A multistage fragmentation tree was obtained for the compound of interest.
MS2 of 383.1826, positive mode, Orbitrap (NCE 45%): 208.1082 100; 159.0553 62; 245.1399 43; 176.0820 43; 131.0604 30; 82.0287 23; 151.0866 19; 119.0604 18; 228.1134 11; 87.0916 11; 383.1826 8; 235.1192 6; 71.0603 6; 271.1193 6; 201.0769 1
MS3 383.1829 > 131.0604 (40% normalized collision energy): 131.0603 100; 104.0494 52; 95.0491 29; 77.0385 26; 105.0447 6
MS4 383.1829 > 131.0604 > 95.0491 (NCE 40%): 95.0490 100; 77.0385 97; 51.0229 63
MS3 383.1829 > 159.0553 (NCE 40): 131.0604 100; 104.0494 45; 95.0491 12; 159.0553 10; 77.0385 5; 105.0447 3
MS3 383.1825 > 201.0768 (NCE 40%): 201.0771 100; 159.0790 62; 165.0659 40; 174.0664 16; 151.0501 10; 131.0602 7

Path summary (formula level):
C19H23N6O3+ -(C11H16N4O3)-> C8H7N2+
C19H23N6O3+ -(C10H16N4O2)-> C9H7N2O+
C19H23N6O3+ -(C9H14N2O2)-> C10H9N4O+
Q: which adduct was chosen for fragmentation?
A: [M+H]+
Q: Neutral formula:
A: C19H22N6O3
Q: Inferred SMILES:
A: Cn1c(N2CCC(NC(=O)Cn3cnc4ccccc43)C2)cc(=O)n(C)c1=O
